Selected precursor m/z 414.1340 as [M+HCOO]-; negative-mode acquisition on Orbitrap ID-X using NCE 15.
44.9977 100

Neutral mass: 369.1358. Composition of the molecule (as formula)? C16H23N3O5S. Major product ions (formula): 44.9977 CHO2-. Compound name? ETHYL 1-({1-OXO-1H,2H,3H,4H,5H-PYRROLO[1,2-A][1,4]DIAZEPIN-8-YL}SULFONYL)PIPERIDINE-4-CARBOXYLATE. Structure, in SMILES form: CCOC(=O)C1CCN(S(=O)(=O)c2cc3n(c2)CCCNC3=O)CC1.
